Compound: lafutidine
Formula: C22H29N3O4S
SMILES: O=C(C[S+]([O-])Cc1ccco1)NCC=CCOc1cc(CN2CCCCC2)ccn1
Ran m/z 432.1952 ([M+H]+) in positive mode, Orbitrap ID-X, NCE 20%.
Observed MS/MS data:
dominant, >30%:
193.134 [C11H17N2O+], 240.069 [C11H14NO3S+], 351.161
intermediate, 5-30%:
81.033 [C5H5O+], 119.085, 135.080, 159.035 [C6H9NO2S+]
minor, <5%:
192.127 [C11H16N2O+], 222.059 [C11H12NO2S+], 273.160 [C16H21N2O2+], 432.195 [C22H30N3O4S+]
